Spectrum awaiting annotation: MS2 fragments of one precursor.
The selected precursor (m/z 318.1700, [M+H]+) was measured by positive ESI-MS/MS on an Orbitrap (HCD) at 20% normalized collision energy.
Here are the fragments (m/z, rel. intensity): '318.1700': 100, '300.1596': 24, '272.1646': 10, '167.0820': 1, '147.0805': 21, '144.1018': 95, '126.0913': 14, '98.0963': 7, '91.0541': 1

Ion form [M+H]+; neutral M computed as 318.1700 - 1.0073 = 317.1627.
Candidate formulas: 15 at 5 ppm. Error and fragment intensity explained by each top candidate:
C18H23NO4 0.0 ppm, 99%
C9H25FN5O4P -0.3 ppm, 91%
C8H21F2N7O4 +1.3 ppm, 91%
C11H23N7O2S -2.1 ppm, 99%
Equal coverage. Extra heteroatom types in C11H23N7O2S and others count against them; C18H23NO4 stands (0.0 ppm, RDBE 8).
Product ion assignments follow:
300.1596 C18H22NO3+, loss of water (H2O)
272.1646 C17H22NO2+, loss of formic acid (or H2O + CO) (CH2O2)
147.0805 C10H11O+, loss of C8H13NO3
144.1018 C7H14NO2+, loss of C11H10O2
126.0913 C7H12NO+, loss of C11H12O3
Bond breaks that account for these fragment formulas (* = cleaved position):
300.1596 *C(=O)C1CC(C)CN(C(=O)Cc2ccc3c(c2)CCCO3)C1
272.1646 *C1CC(C)CN(C(=O)Cc2ccc3c(c2)CCCO3)C1
147.0805 *Cc1ccc2c(c1)CCCO2
144.1018 *N1CC(C)CC(C(=O)O)C1
Final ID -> CC1CC(C(=O)O)CN(C(=O)Cc2ccc3c(c2)CCCO3)C1 | C18H23NO4
